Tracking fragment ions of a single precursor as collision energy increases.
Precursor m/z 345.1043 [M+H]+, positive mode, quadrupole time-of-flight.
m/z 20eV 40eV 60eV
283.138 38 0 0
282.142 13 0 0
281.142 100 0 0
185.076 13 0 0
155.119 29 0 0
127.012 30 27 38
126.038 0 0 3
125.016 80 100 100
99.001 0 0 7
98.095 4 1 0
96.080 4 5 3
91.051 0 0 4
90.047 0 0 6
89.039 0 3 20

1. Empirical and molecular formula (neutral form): C15H21ClN2O3S
2. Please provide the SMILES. CC(=O)NCC1CCN(S(=O)(=O)Cc2ccccc2Cl)CC1
